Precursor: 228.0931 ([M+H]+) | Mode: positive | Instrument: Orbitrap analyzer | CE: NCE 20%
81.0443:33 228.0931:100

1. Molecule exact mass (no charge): 227.0859
2. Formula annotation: C13H10FN3
3. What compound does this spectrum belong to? osilodrostat
4. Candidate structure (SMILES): N#Cc1ccc(C2CCc3cncn32)c(F)c1
